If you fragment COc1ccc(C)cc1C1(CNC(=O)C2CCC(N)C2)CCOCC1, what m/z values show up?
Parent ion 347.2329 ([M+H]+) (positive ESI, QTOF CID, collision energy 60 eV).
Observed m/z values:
<peaks>
67.0546|40 [C5H7+]
69.0702|22 [C5H9+]
77.0387|27 [C6H5+]
79.0545|26 [C6H7+]
84.0810|28 [C5H10N+]
105.0701|100 [C8H9+]
112.0761|44 [C6H10NO+]
128.0623|30 [C10H8+]
129.0696|34 [C10H9+]
135.0807|47 [C9H11O+]
143.0853|34 [C11H11+]
145.0654|40 [C10H9O+]
157.0654|19 [C11H9O+]
158.0729|51 [C11H10O+]
159.0806|39 [C11H11O+]
160.0881|39 [C11H12O+]
171.0812|43 [C12H11O+]
172.0882|36 [C12H12O+]
173.0958|28 [C12H13O+]
186.1042|36 [C13H14O+]
</peaks>
CCS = 188.9
